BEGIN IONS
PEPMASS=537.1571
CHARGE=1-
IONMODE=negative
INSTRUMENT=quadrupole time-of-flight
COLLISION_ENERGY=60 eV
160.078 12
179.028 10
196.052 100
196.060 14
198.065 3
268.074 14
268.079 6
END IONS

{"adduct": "[2M-H]-", "neutral_mass": "269.0819", "formula": "C13H16ClNO3", "precursor_ion": "C26H31Cl2N2O6-", "smiles": "c1(CC(C)C(=O)NCCC(=O)O)cccc(Cl)c1"}
